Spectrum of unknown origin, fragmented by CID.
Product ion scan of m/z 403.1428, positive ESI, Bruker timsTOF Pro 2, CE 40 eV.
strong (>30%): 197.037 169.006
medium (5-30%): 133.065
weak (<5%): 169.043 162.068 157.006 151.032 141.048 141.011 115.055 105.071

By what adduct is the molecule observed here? [M+H]+
Neutral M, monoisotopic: 402.1346
Formula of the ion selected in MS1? C21H24ClN2O4+
Exercise: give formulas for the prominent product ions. 197.037 C10H10ClO2+; 169.006 C8H6ClO2+; 157.006 C7H6ClO2+; 133.065 C9H9O+; 105.071 C8H9+
What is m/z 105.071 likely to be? C8H9+
What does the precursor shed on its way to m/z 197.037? C11H14N2O2
What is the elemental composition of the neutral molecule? C21H23ClN2O4
Sum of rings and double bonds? 11
Structural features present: amide, aniline nitrogen, benzene ring, aryl chloride
Can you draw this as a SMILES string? CN(C)C(=O)C1CN(Cc2cc(Cl)c3c(c2)OCCCO3)c2ccccc2O1
